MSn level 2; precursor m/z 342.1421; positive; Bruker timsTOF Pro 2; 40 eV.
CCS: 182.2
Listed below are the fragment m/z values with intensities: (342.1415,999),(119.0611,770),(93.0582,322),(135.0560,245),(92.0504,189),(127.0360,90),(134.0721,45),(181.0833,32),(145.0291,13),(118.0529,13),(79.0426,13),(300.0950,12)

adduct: [M+H]+
formula: C19H17F2N3O
smiles: C1CCC(c2cc(F)cc(F)c2)(c2nc(Cc3cccnc3)no2)C1
